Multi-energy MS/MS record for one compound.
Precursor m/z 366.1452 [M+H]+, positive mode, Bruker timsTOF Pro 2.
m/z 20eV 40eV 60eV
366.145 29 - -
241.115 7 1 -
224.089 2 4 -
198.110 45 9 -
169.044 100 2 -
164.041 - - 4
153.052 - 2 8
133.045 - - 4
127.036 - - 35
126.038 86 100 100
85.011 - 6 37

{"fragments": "198.110 C11H14F2N+; 169.044 C7H9N2OS+; 127.036 C7H5F2+", "formula": "C18H21F2N3OS", "smiles": "Cc1nc(C(C)NC(=O)N2CCCC(c3ccc(F)c(F)c3)C2)cs1"}
